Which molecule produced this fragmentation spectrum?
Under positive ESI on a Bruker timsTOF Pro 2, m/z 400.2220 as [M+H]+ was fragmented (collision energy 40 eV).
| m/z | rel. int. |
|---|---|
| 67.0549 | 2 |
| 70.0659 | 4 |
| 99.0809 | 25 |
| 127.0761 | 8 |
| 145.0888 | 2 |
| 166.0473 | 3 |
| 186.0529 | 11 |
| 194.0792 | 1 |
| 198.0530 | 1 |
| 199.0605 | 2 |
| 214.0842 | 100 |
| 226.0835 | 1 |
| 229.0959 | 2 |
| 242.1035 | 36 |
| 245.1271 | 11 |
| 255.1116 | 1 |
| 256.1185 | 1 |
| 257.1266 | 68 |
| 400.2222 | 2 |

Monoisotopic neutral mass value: 399.2134. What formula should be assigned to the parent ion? C20H29F3N3O2+. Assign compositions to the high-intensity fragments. 257.1266 C13H16F3N2+, 242.1035 C12H13F3N2+, 214.0842 C11H11F3N+. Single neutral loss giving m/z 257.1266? C7H13NO2. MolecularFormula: C20H28F3N3O2. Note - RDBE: 7. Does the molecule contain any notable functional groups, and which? amide, methoxy, tertiary amine, aniline nitrogen, benzene ring, piperazine, trifluoromethyl. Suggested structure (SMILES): COCC1(C(=O)NCc2cc(C(F)(F)F)ccc2N2CCN(C)CC2)CCC1.
